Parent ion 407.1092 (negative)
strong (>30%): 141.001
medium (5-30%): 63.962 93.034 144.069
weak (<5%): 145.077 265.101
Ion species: [M-H]-. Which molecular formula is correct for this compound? C19H24N2O4S2. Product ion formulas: 144.069 C9H8N2-; 141.001 C6H5O2S-; 63.962 O2S-. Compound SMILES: CC(C)CS(=O)(=O)Nc1ccc2c(c1)CCCN2S(=O)(=O)c1ccccc1. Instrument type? Orbitrap ID-X. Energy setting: NCE 60%.
